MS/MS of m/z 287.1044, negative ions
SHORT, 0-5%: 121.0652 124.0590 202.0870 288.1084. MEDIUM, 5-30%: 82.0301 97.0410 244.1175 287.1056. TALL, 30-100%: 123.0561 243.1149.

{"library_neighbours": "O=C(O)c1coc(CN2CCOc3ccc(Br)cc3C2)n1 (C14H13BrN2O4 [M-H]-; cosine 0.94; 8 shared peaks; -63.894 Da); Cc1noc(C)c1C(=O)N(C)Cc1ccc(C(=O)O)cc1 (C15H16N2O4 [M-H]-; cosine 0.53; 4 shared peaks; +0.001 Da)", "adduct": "[M-H]-", "neutral_mass": "288.1110", "formula": "C15H16N2O4", "smiles": "Cc1ccc2c(c1)CN(Cc1nc(C(=O)O)co1)CCO2", "instrument": "Bruker timsTOF Pro 2", "collision_energy": "20 eV", "ccs": "171.3"}
